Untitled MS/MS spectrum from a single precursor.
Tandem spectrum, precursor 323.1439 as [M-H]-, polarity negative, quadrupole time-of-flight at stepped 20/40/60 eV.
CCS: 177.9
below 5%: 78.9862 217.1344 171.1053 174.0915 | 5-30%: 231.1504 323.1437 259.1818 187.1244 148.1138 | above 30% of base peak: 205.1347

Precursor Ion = C16H23N2O3S-
Neutral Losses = O2S (sulfur dioxide) to 259.1818
Formula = C16H24N2O3S
Smiles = Cc1cccc(C(C)C)c1NC(=O)CN1CCS(=O)(=O)CC1
